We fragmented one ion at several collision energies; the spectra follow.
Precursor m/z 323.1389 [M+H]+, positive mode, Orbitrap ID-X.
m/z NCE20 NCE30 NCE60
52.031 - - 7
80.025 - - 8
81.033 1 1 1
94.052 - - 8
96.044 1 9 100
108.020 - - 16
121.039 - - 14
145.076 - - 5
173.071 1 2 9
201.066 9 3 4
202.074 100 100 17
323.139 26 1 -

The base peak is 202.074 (C11H10N2O2+) when the collision energy is low and 96.044 (C5H6NO+) when it is high.
Note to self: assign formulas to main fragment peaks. 202.074 C11H10N2O2+, 121.039 C6H5N2O+, 108.020 C6H4O2+, 96.044 C5H6NO+. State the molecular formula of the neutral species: C19H18N2O3. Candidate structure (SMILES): c1cc(C(=O)Nc2ccncc2)oc1COc1cc(C)ccc1C.
